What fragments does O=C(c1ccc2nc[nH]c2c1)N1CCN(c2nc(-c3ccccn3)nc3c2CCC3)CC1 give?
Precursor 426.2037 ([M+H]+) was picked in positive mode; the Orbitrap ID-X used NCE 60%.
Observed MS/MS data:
{"peaks": [[117.0447,30],[135.0552,65],[145.0395,999],[196.0868,31],[213.1136,41],[239.1291,118],[282.1714,193]]}
